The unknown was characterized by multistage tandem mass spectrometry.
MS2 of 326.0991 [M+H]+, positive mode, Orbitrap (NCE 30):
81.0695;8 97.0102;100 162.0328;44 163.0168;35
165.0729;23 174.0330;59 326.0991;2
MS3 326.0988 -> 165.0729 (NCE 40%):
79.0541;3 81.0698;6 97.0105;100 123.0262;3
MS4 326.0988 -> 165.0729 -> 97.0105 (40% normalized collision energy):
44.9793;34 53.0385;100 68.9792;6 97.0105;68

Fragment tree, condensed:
C14H20N3O2S2+ -(C4H7N3O2S)-> C10H13S+ -(C5H8)-> C5H5S+
{"formula": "C14H19N3O2S2", "smiles": "Cn1cnc(S(=O)(=O)NCC2(c3cccs3)CCCC2)c1"}
